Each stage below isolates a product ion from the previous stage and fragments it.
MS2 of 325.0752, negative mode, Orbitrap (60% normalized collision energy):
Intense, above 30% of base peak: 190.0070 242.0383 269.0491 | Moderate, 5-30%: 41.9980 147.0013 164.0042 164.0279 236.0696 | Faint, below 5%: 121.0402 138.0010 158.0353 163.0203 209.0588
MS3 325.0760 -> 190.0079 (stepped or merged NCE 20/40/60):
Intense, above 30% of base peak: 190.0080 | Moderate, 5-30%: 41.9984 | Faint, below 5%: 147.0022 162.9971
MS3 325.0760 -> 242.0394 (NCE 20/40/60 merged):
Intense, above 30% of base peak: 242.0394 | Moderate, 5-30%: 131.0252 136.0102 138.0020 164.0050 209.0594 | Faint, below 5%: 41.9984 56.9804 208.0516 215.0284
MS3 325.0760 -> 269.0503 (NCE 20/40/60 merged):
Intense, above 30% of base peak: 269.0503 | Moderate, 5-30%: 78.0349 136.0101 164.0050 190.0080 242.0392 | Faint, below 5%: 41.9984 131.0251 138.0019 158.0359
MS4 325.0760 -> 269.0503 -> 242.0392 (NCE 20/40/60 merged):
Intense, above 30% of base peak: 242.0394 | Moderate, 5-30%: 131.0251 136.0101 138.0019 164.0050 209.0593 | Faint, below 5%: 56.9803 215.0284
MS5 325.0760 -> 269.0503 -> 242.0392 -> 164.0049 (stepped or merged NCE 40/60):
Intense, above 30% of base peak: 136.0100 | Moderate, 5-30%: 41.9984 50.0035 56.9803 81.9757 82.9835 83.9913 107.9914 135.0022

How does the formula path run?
C16H13N4O2S- -(C8H9NO)-> C8H4N3OS-
C16H13N4O2S- -(C3H4O)-> C13H9N4OS- -(CHN)-> C12H8N3OS-
ADDUCT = [M-H]-
FORMULA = C16H14N4O2S
SMILES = CCC(=O)Nc1nc2ccc(NC(=O)c3cccnc3)cc2s1
